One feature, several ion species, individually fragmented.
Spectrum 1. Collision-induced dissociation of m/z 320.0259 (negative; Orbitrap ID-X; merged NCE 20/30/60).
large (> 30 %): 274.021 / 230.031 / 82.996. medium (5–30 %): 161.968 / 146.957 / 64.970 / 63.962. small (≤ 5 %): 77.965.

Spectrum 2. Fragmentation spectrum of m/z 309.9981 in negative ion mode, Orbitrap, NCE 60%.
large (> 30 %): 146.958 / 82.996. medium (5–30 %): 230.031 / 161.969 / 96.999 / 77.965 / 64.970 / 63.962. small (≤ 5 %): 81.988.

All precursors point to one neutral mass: 275.0277 from 320.0259 as [M+HCOO]-, 275.0287 from 309.9981 as [M+Cl]-.
FORMULA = C10H13NO4S2
FRAGMENTS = from the [M+HCOO]- precursor, 274.021 C10H12NO4S2-; 230.031 C9H12NO2S2-; 161.968 C4H4NO2S2-; 146.957 C4H3O2S2-; 82.996 C4H3S-
SMILES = O=C(O)C1CCN(S(=O)(=O)c2cccs2)CC1
